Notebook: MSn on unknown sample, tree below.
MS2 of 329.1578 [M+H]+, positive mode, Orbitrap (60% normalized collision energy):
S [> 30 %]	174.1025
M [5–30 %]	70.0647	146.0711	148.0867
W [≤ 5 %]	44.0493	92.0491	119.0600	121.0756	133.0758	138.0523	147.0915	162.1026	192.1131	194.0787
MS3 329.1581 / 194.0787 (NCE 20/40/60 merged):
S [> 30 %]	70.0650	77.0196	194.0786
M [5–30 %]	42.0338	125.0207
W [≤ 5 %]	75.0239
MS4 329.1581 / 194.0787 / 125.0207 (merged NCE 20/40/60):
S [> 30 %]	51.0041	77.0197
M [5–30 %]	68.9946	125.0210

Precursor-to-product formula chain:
C15H20F3N4O+, minus C7H9N3 gives C8H11F3NO+, minus C4H7N gives C4H4F3O+
{"formula": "C15H19F3N4O", "smiles": "CN(C(=O)CCC(F)(F)F)C1CN(c2cc3c(nn2)CCC3)C1"}
